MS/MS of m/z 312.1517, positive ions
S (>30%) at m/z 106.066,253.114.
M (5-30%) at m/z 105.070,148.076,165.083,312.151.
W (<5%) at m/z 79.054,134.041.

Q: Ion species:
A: [M+H]+
Q: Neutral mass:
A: 311.1434
Q: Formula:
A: C18H18FN3O
Q: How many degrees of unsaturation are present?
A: 11
Q: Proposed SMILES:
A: CN(Cc1ccc(F)c(C#N)c1)C(CC(N)=O)c1ccccc1
Q: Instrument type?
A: Bruker timsTOF Pro 2
Q: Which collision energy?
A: 20 eV
